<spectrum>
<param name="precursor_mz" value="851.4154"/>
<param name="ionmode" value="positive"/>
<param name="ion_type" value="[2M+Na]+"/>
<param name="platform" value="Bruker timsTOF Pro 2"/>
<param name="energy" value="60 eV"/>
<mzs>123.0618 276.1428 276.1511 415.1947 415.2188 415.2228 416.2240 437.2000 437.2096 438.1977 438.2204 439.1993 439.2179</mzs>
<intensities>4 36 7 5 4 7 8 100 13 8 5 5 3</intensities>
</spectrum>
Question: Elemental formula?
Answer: C24H28F2N2O2
Question: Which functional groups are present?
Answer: amide; benzene ring; aryl fluoride
Question: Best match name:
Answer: N1,N4-bis[(4-fluoro-3-methylphenyl)methyl]cyclohexane-1,4-dicarboxamide
Question: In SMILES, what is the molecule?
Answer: Cc1cc(CNC(=O)C2CCC(C(=O)NCc3ccc(F)c(C)c3)CC2)ccc1F
